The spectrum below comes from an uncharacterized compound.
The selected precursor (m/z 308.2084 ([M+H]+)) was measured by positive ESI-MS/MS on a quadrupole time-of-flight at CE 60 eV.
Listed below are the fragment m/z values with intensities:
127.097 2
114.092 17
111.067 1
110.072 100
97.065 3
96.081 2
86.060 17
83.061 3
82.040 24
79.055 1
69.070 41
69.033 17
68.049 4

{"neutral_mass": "307.2008", "precursor_ion": "C15H26N5O2+", "fragments": "110.072 C5H8N3+; 82.040 C3H4N3+; 69.070 C5H9+", "formula": "C15H25N5O2", "rdbe": "6", "groups": "amide", "smiles": "CCC(NC(=O)CC(C)NC(=O)C1CCCC1)c1nnc[nH]1"}
